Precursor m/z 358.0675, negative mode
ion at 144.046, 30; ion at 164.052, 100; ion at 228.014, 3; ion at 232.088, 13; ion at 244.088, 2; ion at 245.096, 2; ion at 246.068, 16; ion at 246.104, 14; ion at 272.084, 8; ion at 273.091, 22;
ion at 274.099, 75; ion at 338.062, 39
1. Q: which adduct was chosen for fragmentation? [M-H]-
2. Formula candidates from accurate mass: C17H14FN3O3S (+2.2 ppm), C9H15F6N3O3S (+2.6 ppm), C28H9N (+3.6 ppm), C10H14F4N5O3P (-6.3 ppm), C13H16ClFN5O2P (+9.4 ppm); 118 CHNOPSFCl formulas within 10 ppm
3. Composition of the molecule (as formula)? C17H14FN3O3S
4. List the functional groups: lactam; aniline nitrogen; sulfonamide; benzene ring; indole; aryl fluoride
5. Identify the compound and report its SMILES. O=C1CCc2cc(S(=O)(=O)Nc3cccc4cc[nH]c34)c(F)cc2N1
6. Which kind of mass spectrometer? Bruker timsTOF Pro 2
7. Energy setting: 40 eV
8. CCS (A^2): 179.2
